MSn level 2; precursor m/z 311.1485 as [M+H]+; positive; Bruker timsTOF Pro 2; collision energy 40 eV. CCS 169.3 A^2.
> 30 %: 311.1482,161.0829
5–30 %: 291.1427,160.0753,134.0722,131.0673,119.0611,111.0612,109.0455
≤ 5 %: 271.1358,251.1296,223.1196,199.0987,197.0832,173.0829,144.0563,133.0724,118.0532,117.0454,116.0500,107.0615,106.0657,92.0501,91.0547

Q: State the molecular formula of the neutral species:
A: C15H17F3N4
Q: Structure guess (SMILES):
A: FC(F)(F)C1CCCC(Nc2cccc(-c3nnc[nH]3)c2)C1
